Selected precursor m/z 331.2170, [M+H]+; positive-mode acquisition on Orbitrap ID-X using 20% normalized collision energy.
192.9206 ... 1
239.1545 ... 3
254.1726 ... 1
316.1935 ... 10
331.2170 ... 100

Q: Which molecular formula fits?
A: C23H26N2
Q: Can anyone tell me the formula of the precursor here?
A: C23H27N2+
Q: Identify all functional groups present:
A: aniline nitrogen; benzene ring
Q: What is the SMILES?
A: CN(C)c1ccc(C(c2ccccc2)c2ccc(N(C)C)cc2)cc1
Q: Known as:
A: Leucomalachite green
